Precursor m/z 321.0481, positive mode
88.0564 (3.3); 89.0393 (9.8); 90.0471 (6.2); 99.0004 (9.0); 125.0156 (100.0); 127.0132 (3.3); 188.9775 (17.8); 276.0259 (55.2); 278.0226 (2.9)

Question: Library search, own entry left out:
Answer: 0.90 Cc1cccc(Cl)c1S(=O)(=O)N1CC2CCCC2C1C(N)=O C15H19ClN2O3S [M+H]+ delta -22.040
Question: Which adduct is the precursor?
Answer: [M+H]+
Question: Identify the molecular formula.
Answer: C12H14ClFN2O3S
Question: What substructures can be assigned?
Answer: amide, sulfonamide, benzene ring, pyrrolidine, aryl chloride
Question: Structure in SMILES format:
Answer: Cc1c(Cl)cccc1S(=O)(=O)N1CC(F)CC1C(N)=O
Question: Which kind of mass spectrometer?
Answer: Bruker timsTOF Pro 2
Question: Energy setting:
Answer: stepped 20/40/60 eV
Question: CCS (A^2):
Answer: 244.6
